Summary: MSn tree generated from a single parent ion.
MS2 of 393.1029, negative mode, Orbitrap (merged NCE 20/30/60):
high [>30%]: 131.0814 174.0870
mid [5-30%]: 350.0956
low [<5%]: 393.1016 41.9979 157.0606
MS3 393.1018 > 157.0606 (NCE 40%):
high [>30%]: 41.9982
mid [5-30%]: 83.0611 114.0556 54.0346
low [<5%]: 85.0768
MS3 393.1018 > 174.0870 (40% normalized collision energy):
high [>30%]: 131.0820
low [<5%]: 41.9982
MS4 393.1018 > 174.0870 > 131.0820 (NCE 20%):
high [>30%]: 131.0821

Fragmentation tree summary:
C17H18FN4O4S- -(C11H9FN2OS)-> C6H9N2O3-
Precursor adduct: [M-H]-. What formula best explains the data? C17H19FN4O4S. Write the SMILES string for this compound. c1(-c2ccccc2F)nc(CC(=O)NC(CCCNC(N)=O)C(=O)O)cs1.
